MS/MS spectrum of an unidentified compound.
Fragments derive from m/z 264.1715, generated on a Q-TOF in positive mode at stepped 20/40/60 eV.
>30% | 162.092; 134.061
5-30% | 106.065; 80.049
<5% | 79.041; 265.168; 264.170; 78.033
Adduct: [M+H]+
Formula: C14H21N3O2
Smiles: CCC(N)C(=O)NC1CCCOC1c1ccncc1
Name: (2S)-2-amino-N-[(2R,3S)-2-(pyridin-4-yl)oxan-3-yl]butanamide
